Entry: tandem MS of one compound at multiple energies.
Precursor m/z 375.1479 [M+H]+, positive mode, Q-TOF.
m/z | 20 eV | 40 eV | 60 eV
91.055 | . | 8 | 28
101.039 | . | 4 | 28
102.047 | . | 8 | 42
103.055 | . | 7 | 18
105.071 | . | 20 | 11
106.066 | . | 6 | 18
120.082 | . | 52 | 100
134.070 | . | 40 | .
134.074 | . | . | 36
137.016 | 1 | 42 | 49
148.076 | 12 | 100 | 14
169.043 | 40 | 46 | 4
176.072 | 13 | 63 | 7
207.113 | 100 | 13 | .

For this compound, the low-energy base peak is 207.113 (C11H15N2O2+) and the high-energy base peak is 120.082 (C8H10N+).
Question: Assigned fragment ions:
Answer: 207.113 C11H15N2O2+; 176.072 C10H10NO2+; 169.043 C9H10ClO+; 148.076 C9H10NO+; 137.016 C8H6Cl+; 120.082 C8H10N+; 106.066 C7H8N+; 105.071 C8H9+
Question: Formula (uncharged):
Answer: C20H23ClN2O3
Question: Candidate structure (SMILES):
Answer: COCC(c1ccc(Cl)cc1)N(C)C(=O)c1ccc(CNC(C)=O)cc1
